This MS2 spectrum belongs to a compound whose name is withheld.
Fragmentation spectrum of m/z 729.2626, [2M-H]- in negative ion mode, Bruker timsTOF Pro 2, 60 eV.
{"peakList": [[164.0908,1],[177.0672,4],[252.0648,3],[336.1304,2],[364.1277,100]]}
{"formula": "C18H18F3N3O2", "smiles": "Cc1cc(C(=O)N2CCN(c3ccc(C(F)(F)F)cc3)CC2)cc(O)n1"}
